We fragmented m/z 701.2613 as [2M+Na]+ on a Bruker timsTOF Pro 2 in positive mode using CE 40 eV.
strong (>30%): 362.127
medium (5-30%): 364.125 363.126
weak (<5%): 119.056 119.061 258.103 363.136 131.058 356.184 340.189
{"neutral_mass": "339.1365", "formula": "C14H21N5O3S", "fragments": "119.061 C7H7N2+", "smiles": "CCn1cc(C2OCCC2NS(=O)(=O)c2cn(C)c(C)n2)cn1"}
